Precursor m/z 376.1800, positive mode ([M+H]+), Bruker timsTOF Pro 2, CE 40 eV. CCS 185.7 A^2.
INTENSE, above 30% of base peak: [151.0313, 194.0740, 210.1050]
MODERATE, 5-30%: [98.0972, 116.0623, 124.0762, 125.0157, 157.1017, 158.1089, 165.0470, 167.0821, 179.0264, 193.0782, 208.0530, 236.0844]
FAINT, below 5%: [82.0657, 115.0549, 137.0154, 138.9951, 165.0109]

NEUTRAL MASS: 375.1714
PRECURSOR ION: C20H27ClN3O2+
FRAGMENTS: 236.0844 C13H15ClNO+; 210.1050 C12H17ClN+; 194.0740 C11H13ClN+; 193.0782 C12H14Cl+; 151.0313 C9H8Cl+
DIAGNOSTIC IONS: 125.0157 = chlorobenzyl
FORMULA: C20H26ClN3O2
RDBE: 9
GROUPS: urea; benzene ring; piperidine; aryl chloride
SMILES: Cc1noc(C)c1CCNC(=O)N1CCC(C)(c2ccc(Cl)cc2)CC1
